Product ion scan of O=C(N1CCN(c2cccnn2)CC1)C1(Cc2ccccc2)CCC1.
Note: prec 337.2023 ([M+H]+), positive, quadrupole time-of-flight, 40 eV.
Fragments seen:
Low, ≤ 5 %: 117.070
Mid, 5–30 %: 165.115,145.102
High, > 30 %: 91.055
CCS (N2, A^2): 178.0
